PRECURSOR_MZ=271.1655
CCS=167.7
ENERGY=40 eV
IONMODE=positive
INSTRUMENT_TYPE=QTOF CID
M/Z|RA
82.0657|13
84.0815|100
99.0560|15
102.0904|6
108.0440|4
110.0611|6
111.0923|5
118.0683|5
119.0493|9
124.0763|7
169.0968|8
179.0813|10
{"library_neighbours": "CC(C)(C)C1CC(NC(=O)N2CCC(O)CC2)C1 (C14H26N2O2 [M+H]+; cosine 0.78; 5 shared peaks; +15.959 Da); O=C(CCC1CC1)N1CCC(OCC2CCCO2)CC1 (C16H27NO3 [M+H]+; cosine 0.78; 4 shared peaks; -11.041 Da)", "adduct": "[M+H]+", "formula": "C13H22N2O4", "fragments": "179.0813 C9H11N2O2+; 119.0493 C8H7O+; 99.0560 C4H7N2O+; 84.0815 C5H10N+; 82.0657 C5H8N+", "rdbe": "4", "groups": "amide; carbamate; piperidine", "smiles": "N1C(=O)OCC1C(=O)N1CCC(OCC(C)C)CC1"}
